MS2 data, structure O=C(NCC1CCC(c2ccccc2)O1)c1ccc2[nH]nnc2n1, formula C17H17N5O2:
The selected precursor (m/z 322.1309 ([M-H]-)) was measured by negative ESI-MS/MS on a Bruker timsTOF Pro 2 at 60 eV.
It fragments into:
- Dominant [over 30%]: 91.0306
- Intermediate [5 to 30%]: 119.0365 [C5H3N4-], 89.0144
- Minor [up to 5%]: 90.0222, 146.0384
